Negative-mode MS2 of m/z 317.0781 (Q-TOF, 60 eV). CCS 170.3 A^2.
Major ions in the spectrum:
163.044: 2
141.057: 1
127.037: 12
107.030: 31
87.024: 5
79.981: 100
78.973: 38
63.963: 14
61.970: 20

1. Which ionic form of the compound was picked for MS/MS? [M-H]-
2. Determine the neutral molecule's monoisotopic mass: 318.0850
3. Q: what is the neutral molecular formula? C13H16F2N2O3S
4. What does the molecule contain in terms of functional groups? amide; sulfonamide; benzene ring; piperidine
5. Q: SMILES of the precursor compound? NS(=O)(=O)C1CCCN(C(=O)c2ccc(C(F)F)cc2)C1
